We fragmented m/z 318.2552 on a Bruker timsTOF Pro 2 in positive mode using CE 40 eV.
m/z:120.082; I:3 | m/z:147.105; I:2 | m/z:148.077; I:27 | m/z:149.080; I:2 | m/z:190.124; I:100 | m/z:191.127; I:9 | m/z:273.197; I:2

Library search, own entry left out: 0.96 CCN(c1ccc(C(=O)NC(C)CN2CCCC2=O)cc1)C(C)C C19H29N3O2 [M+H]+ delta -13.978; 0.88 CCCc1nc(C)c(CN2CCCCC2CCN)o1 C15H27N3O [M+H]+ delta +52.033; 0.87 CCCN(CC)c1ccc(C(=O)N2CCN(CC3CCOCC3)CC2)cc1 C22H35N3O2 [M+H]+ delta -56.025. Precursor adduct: [M+H]+. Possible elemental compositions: C16H32FN3O2 (+0.2 ppm), C17H36NO2P (-1.4 ppm), C19H31N3O (+3.8 ppm), C12H28FN9 (+8.7 ppm); 6 CHNOPSFCl formulas within 10 ppm. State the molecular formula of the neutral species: C19H31N3O. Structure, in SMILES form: c1cc(N(CC)C(C)C)ccc1C(=O)NC1(CN(C)C)CCC1.
